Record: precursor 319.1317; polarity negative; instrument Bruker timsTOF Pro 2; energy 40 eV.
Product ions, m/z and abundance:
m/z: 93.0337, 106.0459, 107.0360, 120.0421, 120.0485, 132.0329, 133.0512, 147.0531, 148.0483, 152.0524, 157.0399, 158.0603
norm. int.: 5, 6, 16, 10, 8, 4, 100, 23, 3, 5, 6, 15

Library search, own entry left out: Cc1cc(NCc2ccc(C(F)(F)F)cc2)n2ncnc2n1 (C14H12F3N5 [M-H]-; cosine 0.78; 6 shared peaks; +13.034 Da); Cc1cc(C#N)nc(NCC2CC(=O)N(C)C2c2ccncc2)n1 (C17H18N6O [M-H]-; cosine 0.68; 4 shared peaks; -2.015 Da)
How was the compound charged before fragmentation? [M-H]-
Best-fit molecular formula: C17H16N6O
Annotate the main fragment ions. 158.0603 C10H8NO-, 147.0531 C6H5N5-, 133.0512 C6H5N4-
Functional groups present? methoxy, benzene ring, pyridine, pyrimidine
Canonical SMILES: COc1cc(CNc2cc(C)nc3ncnn23)c2ccccc2n1
